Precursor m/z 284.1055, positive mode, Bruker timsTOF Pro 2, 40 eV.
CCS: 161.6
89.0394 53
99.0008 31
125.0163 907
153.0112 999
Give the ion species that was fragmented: [M+H]+. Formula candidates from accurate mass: C11H19ClFNO4 (-1.6 ppm), C14H18ClNO3 (+2.5 ppm), C7H14F5N3O3 (+9.5 ppm); 31 CHNOPSFCl formulas within 10 ppm. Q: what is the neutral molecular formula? C14H18ClNO3. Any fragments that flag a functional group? 125.0163 = chlorobenzyl. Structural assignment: COC1CC(CO)N(C(=O)c2cccc(Cl)c2C)C1.
